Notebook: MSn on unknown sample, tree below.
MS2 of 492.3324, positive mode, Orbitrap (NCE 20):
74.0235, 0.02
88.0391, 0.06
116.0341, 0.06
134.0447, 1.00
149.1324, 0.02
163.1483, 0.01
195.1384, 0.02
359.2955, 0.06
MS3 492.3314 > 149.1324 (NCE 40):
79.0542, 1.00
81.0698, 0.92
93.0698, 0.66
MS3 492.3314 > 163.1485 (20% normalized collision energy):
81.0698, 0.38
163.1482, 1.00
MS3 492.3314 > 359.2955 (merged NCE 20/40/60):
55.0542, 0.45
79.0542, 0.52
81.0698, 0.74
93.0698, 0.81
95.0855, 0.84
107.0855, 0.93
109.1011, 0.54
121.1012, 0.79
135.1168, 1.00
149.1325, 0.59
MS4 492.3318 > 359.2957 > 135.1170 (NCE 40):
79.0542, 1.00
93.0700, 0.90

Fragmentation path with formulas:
C28H46NO6+ -(C17H29NO6)-> C11H17+
C28H46NO6+ -(C16H27NO6)-> C12H19+
C28H46NO6+ -(C4H7NO4)-> C24H39O2+ -(C14H24O2)-> C10H15+
adduct: [M+H]+
formula: C28H45NO6
smiles: CC(CCC(=O)O)C1CCC2C3CCC4CC(OC(=O)C(N)CC(=O)O)CCC4(C)C3CCC12C
name: alpha-2,3-sialyltransferase-IN-1
